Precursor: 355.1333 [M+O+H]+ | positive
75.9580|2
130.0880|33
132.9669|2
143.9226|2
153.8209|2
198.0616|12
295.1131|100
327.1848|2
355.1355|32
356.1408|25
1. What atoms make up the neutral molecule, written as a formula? C16H22N2O4S
2. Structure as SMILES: O=C1CCCN1c1ccc(S(=O)(=O)N2CCCC(CO)C2)cc1
3. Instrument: Bruker timsTOF Pro 2
4. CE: 20 eV
5. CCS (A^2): 173.2
